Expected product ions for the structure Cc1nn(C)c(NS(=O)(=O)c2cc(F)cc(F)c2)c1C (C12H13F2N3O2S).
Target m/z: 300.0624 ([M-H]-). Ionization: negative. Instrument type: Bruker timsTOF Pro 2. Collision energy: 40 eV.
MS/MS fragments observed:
113.020; 100 C6H3F2- / 124.088; 69 C6H10N3- / 176.983; 46 C6H3F2O2S- / 221.076; 35 / 129.016; 27 / 236.100; 25 / 300.062; 23 C12H12F2N3O2S- / 220.069; 20 / 93.015; 15 C6H2F- / 153.027; 10 / 109.064; 8 / 128.031; 8
Ion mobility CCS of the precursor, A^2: 159.1
